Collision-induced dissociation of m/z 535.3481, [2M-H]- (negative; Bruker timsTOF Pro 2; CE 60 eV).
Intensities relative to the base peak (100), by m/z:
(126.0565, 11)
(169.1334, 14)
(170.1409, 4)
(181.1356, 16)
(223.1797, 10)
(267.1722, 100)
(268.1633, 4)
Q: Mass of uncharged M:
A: 268.1787
Q: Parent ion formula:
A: C28H47N4O6-
Q: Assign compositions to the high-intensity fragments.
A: 267.1722 C14H23N2O3-; 223.1797 C13H23N2O-; 170.1409 C9H18N2O-; 169.1334 C9H17N2O-; 126.0565 C6H8NO2-
Q: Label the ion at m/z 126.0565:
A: C6H8NO2-
Q: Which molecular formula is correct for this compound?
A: C14H24N2O3
Q: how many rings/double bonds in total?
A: 4
Q: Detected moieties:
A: carboxylic acid, amide, tertiary amine, pyrrolidine
Q: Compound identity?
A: 1-[(cycloheptylcarbamoyl)methyl]pyrrolidine-3-carboxylic acid
Q: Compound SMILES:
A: O=C(CN1CCC(C(=O)O)C1)NC1CCCCCC1
